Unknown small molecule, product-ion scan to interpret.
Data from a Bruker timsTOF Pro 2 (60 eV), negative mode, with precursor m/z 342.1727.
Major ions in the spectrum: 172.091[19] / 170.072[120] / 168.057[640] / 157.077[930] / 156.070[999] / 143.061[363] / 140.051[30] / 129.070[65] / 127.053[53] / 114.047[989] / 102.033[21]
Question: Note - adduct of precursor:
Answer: [M-H]-
Question: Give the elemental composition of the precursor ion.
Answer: C21H20N5-
Question: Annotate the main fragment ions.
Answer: 168.057 C10H6N3-, 157.077 C10H9N2-, 156.070 C10H8N2-
Question: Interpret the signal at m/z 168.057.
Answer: C10H6N3-
Question: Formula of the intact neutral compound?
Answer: C21H21N5
Question: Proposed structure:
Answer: Cn1cc(CNCc2cc(-c3ccccc3)[nH]n2)c(-c2ccccc2)n1
